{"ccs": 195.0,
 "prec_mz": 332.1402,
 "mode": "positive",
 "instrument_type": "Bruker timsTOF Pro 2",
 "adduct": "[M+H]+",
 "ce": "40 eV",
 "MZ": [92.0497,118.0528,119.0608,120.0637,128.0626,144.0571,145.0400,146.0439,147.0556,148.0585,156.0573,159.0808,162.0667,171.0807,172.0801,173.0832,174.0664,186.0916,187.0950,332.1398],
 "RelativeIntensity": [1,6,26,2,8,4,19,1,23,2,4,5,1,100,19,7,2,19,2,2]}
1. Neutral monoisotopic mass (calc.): 331.1321
2. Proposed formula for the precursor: C20H18N3O2+
3. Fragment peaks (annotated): 171.0807 C12H11O+, 147.0556 C8H7N2O+, 119.0608 C7H7N2+
4. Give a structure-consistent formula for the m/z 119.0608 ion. C7H7N2+
5. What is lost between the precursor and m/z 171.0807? C8H7N3O
6. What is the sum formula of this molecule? C20H17N3O2
7. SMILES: COc1ccc2cc(CNC(=O)c3c[nH]c4ncccc34)ccc2c1
